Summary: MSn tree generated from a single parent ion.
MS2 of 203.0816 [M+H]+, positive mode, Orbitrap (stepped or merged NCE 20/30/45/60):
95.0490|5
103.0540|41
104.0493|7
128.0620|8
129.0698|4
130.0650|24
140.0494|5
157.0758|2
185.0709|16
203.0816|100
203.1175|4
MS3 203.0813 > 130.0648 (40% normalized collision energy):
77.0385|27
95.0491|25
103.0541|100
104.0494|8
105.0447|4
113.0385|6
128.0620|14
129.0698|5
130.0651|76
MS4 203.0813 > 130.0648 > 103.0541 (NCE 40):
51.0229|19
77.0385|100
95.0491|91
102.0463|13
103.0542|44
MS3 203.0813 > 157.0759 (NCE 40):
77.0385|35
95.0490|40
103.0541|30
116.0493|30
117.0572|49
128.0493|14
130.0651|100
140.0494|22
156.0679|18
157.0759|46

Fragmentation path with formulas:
C11H11N2O2+ -(CH2O2)-> C10H9N2+
1. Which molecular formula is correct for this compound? C11H10N2O2
2. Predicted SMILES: [nH]1nc(-c2ccccc2)c(C)c1C(=O)O
